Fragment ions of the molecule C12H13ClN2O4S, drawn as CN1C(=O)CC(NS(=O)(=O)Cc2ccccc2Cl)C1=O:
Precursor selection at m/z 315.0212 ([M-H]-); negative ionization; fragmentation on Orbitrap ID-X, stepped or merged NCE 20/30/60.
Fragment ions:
strong (>30%): 63.962 [O2S-] 203.989 [C7H7ClNO2S-] 315.021 [C12H12ClN2O4S-]
medium (5-30%): 78.973 [HNO2S-] 92.050 120.045 125.016 [C7H6Cl-] 168.012 [C7H6NO2S-] 188.978 [C7H6ClO2S-] 230.004 [C9H9ClNO2S-]
weak (<5%): 204.992
